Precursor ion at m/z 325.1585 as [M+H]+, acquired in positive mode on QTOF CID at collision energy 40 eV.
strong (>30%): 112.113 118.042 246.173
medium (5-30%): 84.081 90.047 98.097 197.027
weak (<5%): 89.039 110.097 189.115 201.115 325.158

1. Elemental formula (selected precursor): C16H25N2O3S+
2. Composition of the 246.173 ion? C15H22N2O+
3. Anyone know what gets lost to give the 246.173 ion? CH3O2S
4. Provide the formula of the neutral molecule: C16H24N2O3S
5. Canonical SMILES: C1CC(CNC(=O)c2ccc(CS(C)(=O)=O)cc2)N(CC)C1
